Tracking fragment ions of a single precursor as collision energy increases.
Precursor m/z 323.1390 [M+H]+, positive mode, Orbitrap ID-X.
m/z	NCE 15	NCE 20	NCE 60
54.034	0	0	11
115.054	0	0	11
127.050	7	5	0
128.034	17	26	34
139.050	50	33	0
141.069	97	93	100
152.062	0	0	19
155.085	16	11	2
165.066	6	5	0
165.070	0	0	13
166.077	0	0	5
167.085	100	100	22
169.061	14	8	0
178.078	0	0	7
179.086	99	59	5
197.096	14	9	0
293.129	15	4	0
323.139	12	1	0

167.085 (C13H11+) rules the low-energy spectrum, and 141.069 (C11H9+) rules the high-energy one.
1. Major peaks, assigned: 293.129 C18H17N2O2+; 197.096 C14H13O+; 179.086 C14H11+; 169.061 C7H9N2O3+; 167.085 C13H11+; 165.070 C13H9+; 155.085 C12H11+; 152.062 C12H8+
2. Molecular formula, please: C19H18N2O3
3. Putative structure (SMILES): Cc1nc(C(=O)N2CC(OCc3cccc4ccccc34)C2)co1
